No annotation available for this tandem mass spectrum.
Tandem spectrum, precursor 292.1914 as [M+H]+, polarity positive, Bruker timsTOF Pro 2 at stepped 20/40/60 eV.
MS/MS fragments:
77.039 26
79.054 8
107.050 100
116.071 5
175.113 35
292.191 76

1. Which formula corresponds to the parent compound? C17H25NO3
2. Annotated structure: OCC1CC(O)CN1Cc1cccc(OC2CCCC2)c1
